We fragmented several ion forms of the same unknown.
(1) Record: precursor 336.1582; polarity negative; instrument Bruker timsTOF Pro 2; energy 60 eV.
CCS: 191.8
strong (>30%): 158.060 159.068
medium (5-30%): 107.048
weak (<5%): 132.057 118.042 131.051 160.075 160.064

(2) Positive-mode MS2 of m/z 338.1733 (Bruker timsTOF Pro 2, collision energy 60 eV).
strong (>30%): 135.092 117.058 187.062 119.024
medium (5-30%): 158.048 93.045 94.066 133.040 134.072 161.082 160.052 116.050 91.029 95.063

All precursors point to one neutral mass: 337.1655 from 336.1582 as [M-H]-, 337.1660 from 338.1733 as [M+H]+.
FORMULA: C17H19N7O
FRAGMENTS: from the [M-H]- precursor, 159.068 C8H7N4-; 132.057 C7H6N3-; 118.042 C6H4N3-
SMILES: n1cc2c(n1C)CCCC2NC(=O)Nc1ccc(-n2cccn2)nc1
NAME: 3-(1-methyl-4,5,6,7-tetrahydro-1H-indazol-4-yl)-1-[6-(1H-pyrazol-1-yl)pyridin-3-yl]urea
